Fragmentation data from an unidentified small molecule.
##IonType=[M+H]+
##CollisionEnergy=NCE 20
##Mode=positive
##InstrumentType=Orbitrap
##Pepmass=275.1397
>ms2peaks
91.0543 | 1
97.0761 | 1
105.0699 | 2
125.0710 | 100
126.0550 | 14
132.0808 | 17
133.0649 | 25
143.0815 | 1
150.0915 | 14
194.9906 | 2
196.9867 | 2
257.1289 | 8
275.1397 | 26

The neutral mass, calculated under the [M+H]+ assumption, is 275.1397 - 1.0073 = 274.1324 Da.
Formula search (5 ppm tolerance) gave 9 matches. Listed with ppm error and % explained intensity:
C8H18N8OS 0.0 ppm, 60%
C12H19FN2O4 -1.7 ppm, 71%
C15H18N2O3 +2.5 ppm, 98%
Preferred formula C15H18N2O3 -- +2.5 ppm, RDBE 8, strongest fragment support.
Sub-formulas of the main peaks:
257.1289 C15H17N2O2+, loss of water (H2O)
150.0915 C9H12NO+, loss of C6H7NO2
133.0649 C9H9O+, loss of C6H10N2O2
132.0808 C9H10N+, loss of C6H9NO3
126.0550 C6H8NO2+, loss of C9H11NO
125.0710 C6H9N2O+, loss of C9H10O2
Product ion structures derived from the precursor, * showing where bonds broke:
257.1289 *CC(C*)(NC(=O)CC1CCNC1=O)c1ccccc1
150.0915 *NC1(c2ccccc2)COC1
133.0649 *C1(c2ccccc2)COC1
126.0550 *C(=O)CC1CCNC1=O
Structure: O=C(CC1CCNC1=O)NC1(c2ccccc2)COC1 (C15H18N2O3).
